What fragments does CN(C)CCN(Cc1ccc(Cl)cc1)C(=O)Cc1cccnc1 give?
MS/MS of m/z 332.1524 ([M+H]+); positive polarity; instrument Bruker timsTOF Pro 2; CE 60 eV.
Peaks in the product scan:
89.039	184 = C7H5+
92.050	70 = C6H6N+
99.000	75
120.045	152 = C7H6NO+
125.016	1000 = C7H6Cl+
Collision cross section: 179.1
